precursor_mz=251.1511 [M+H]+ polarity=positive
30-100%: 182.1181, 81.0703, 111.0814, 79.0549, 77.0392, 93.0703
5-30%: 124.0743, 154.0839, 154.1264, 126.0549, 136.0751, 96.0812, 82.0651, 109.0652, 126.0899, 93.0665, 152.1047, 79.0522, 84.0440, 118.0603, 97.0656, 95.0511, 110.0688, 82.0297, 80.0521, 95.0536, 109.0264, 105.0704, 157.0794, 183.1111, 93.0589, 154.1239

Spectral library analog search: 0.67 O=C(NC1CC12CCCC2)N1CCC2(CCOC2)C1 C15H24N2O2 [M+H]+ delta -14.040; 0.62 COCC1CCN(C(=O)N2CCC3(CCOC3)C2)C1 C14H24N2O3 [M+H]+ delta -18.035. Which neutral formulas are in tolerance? C9H19FN4O3 (-1.2 ppm), C12H18N4O2 (+3.4 ppm), C11H23ClN2O2 (-3.9 ppm), C12H26OS2 (+5.3 ppm); 7 CHNOPSFCl formulas within 10 ppm. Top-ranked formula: C12H18N4O2. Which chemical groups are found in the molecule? amide, pyrrolidine. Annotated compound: 1-{2-oxa-7-azaspiro[4.4]nonan-7-yl}-3-(1H-1,2,3-triazol-1-yl)propan-1-one. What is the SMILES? O=C(CCn1ccnn1)N1CCC2(CCOC2)C1. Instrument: Bruker timsTOF Pro 2. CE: 40 eV. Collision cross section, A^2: 162.2.
